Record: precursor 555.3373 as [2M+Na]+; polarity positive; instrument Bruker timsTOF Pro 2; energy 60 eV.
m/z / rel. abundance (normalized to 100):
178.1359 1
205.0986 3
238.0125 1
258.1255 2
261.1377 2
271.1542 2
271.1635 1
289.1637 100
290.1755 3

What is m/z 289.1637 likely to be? C13H22N4NaO2+
Q: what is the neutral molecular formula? C13H22N4O2
What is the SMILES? O=C(c1cc(C(C)C)nn1CC)N(C)CC(=O)NC
